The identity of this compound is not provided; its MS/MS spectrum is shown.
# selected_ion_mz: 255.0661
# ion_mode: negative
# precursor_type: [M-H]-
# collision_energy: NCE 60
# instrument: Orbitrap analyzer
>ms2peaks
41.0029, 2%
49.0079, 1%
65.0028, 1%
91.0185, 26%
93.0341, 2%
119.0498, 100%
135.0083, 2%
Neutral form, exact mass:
256.0736
Formula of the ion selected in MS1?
C15H11O4-
Which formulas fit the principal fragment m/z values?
119.0498 C8H7O-; 91.0185 C6H3O-
Calculated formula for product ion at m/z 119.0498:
C8H7O-
Neutral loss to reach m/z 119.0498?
C7H4O3
What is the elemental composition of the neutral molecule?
C15H12O4
Number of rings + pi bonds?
10
What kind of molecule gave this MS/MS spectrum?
Chalcones and dihydrochalcones
Biosynthetic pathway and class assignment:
Shikimates and Phenylpropanoids > Flavonoids
functional_groups:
ketone, phenol, benzene ring
Library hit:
isoliquiritigenin
Structural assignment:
O=C(C=Cc1ccc(O)cc1)c1ccc(O)cc1O
Source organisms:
Glycyrrhiza uralensis, Glycyrrhiza glabra and others
